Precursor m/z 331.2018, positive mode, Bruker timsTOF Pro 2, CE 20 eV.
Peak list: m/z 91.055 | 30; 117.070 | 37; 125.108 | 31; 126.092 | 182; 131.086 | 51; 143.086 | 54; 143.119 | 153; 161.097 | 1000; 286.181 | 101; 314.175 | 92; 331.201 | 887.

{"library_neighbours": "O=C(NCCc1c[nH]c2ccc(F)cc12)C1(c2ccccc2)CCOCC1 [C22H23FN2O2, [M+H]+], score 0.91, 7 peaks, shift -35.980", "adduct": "[M+H]+", "formula": "C19H26N2O3", "fragments": "161.097 C11H13O+, 143.119 C7H15N2O+, 126.092 C7H12NO+", "rdbe": "8", "groups": "amide, benzene ring", "smiles": "NC(=O)C1CCC(NC(=O)C2(c3ccccc3)CCOCC2)CC1", "name": "N-(4-carbamoylcyclohexyl)-4-phenyloxane-4-carboxamide"}
